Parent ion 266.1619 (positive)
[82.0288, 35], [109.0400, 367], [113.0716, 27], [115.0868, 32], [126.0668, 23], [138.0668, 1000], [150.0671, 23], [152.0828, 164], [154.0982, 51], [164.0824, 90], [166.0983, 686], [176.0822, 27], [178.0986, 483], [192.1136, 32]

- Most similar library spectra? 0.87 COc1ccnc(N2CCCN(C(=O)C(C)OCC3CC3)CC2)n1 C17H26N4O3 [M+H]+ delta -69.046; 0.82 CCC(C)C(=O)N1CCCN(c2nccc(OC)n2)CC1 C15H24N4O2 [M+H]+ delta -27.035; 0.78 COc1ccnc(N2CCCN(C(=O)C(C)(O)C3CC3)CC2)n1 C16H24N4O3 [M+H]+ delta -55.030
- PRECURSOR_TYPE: [M+H]+
- Give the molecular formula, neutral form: C12H19N5O2
- Precursor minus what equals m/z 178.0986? C3H8N2O
- Ring/double-bond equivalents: 6
- Predicted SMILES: COc1ccnc(N2CCCN(CC(N)=O)CC2)n1
- Which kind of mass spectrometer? Bruker timsTOF Pro 2
- CE: 40 eV
- CCS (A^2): 154.5
